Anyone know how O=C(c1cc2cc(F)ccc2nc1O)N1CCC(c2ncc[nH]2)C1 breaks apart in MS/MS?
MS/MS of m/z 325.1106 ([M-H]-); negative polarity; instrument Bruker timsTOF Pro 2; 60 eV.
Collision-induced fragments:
162.0360 1.00 <C9H5FNO->, 134.0406 0.36 <C8H5FN->, 93.0458 0.31 <C5H5N2->, 136.0878 0.29 <C7H10N3->, 107.0616 0.23 <C6H7N2->, 133.0328 0.22 <C8H4FN->, 134.0721 0.08 <C7H8N3->, 142.0290 0.07 <C9H4NO->
CCS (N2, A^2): 174.4
